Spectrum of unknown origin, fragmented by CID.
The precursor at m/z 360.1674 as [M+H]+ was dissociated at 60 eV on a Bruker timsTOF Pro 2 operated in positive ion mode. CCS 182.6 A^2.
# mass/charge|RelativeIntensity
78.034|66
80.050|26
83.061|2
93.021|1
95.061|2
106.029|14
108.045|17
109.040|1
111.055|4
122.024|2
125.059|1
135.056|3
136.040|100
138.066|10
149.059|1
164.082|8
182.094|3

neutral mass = 359.1594
precursor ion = C17H22N5O4+
formula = C17H21N5O4
rdbe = 10
groups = amide, methoxy, aniline nitrogen, pyridine, morpholine
smiles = COc1ncccc1C(=O)N1CCOC(CNc2nccn(C)c2=O)C1
